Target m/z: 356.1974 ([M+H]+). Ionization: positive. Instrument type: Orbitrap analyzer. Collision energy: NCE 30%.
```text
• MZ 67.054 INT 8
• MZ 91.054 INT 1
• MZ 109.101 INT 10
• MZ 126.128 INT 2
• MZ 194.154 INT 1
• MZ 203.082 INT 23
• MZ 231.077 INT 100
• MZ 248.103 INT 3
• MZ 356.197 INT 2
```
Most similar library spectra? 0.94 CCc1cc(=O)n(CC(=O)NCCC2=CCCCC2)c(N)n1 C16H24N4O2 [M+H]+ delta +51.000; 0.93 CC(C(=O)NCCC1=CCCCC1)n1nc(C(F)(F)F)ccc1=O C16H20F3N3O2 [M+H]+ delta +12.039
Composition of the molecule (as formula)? C20H25N3O3
Give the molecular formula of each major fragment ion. 231.077 C12H11N2O3+; 203.082 C11H11N2O2+; 109.101 C8H13+
Determine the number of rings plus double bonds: 10
Please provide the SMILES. O=C(CCCn1c(=O)[nH]c2ccccc2c1=O)NCCC1=CCCCC1
